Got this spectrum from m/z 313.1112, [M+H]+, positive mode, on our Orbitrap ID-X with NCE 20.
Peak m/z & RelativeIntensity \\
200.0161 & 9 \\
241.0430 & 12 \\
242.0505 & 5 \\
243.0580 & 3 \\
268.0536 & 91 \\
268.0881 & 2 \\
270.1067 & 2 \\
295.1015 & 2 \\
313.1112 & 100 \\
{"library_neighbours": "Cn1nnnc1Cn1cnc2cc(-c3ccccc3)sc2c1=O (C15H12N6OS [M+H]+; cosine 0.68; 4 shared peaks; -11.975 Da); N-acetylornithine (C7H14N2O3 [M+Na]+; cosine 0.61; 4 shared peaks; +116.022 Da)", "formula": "C16H16N4OS", "neutral_losses": "C2H7N (dimethylamine or ethylamine) to 268.0536", "groups": "benzene ring, thiophene, pyrimidine", "smiles": "n1c(C)n(N=CN(C)C)c(=O)c2cc(-c3ccccc3)sc12"}
